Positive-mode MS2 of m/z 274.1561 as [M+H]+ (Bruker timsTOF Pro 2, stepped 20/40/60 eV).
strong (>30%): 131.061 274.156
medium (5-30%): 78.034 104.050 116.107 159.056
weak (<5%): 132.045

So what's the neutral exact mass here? 273.1477. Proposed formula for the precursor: C15H20N3O2+. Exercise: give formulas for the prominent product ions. 159.056 C9H7N2O+, 131.061 C8H7N2+, 116.107 C6H14NO+, 104.050 C7H6N+, 78.034 C5H4N+. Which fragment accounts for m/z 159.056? C9H7N2O+. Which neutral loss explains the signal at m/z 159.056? C6H13NO. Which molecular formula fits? C15H19N3O2. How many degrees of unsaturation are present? 8. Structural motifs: amide, pyridine, pyrazole. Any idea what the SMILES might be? CC1CN(C(=O)Cc2cnn3ccccc23)CCCO1.
